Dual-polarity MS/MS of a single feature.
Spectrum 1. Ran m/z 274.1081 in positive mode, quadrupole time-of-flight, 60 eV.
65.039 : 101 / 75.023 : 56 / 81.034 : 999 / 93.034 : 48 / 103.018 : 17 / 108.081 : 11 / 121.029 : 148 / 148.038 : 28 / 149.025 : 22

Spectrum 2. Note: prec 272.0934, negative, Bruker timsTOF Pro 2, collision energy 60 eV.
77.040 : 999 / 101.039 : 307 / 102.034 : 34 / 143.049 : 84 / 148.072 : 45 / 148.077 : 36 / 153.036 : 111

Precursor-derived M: 273.1008 from 274.1081 as [M+H]+; 273.1007 from 272.0934 as [M-H]-.
Provide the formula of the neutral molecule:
C15H15NO4
Assign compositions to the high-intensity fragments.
from the [M+H]+ precursor, 121.029 C7H5O2+; 93.034 C6H5O+; 81.034 C5H5O+; 75.023 C6H3+; 65.039 C5H5+
Annotated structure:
CCN(Cc1ccoc1)C(=O)c1cccc(C(=O)O)c1
